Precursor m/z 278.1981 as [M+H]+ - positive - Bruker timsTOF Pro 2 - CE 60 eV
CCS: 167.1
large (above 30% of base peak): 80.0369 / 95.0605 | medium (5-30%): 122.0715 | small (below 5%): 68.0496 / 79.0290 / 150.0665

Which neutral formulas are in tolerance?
C14H23N5O (+2.0 ppm), C11H24FN5O2 (-2.1 ppm), C12H28N3O2P (-3.9 ppm); 6 CHNOPSFCl formulas within 10 ppm
Anyone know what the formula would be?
C14H23N5O
Peak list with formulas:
150.0665 C7H8N3O+, 122.0715 C6H8N3+, 95.0605 C5H7N2+, 80.0369 C4H4N2+
Any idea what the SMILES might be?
CN(C)c1cnc(C(=O)N2CCCC(N(C)C)C2)cn1
